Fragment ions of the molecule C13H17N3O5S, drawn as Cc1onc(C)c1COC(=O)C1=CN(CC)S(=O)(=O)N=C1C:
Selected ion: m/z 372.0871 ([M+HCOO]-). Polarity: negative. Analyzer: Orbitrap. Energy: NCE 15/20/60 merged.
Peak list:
strong (>30%): 44.998 [CHO2-] 326.079 [C13H16N3O5S-]
medium (5-30%): 63.962 [O2S-] 81.045 109.076 [C6H9N2-] 153.066 [C7H9N2O2-] 173.038 [C6H9N2O2S-] 201.032 [C7H9N2O3S-] 217.027 [C7H9N2O4S-] 328.095 [C13H18N3O5S-]
weak (<5%): 77.965 [NO2S-] 79.957 [O3S-] 95.975 106.016 125.071 [C6H9N2O-] 203.048 [C7H11N2O3S-]
